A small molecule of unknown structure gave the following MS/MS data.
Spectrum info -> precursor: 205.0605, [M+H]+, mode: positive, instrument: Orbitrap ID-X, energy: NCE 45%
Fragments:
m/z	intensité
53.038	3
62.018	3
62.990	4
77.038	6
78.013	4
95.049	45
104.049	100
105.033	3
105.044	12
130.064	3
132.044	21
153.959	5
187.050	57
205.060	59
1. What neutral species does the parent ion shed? H2O (water) to 187.050
2. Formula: C10H8N2O3
3. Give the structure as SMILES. O=C(O)c1nn(-c2ccccc2)cc1O
4. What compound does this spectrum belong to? 4-hydroxy-1-phenyl-1H-pyrazole-3-carboxylic acid
